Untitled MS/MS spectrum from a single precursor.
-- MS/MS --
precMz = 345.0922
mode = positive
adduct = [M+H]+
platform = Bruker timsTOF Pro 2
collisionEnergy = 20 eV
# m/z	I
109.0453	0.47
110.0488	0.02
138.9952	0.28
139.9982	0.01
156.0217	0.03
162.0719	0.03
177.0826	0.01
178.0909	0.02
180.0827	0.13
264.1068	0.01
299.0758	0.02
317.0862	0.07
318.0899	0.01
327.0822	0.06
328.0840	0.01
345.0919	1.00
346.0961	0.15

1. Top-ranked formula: C17H14ClFN4O
2. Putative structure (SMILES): Cc1c(NC(=O)c2cccc(Cl)c2)nnn1Cc1ccccc1F
